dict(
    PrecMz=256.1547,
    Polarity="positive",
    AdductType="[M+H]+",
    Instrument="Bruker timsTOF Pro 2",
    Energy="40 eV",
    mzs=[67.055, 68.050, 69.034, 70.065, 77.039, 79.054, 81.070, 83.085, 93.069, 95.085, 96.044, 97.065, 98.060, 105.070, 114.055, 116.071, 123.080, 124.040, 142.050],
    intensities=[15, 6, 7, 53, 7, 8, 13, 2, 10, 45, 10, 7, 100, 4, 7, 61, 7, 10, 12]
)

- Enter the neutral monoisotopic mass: 255.1471
- Write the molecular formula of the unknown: C13H21NO4
- Determine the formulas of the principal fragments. 116.071 C5H10NO2+; 98.060 C5H8NO+; 95.085 C7H11+; 70.065 C4H8N+; 67.055 C5H7+
- Inferred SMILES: O=C(O)C1CCN(C(=O)CCC2CCOCC2)C1
